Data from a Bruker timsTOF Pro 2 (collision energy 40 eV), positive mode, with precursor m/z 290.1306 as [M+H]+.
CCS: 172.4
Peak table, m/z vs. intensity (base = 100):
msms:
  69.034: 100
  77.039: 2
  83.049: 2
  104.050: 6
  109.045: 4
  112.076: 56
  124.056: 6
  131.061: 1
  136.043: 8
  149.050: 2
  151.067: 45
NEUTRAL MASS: 289.1227
PRECURSOR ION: C15H17FN3O2+
FRAGMENTS: 151.067 C8H8FN2+; 112.076 C6H10NO+; 69.034 C4H5O+
DIAGNOSTIC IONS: 109.045 = fluorobenzyl, 77.039 = phenyl
FORMULA: C15H16FN3O2
RDBE: 9
GROUPS: lactam, benzene ring, aryl fluoride
SMILES: Cc1ccc(-c2noc(C3CC(C)CC(=O)N3)n2)c(F)c1
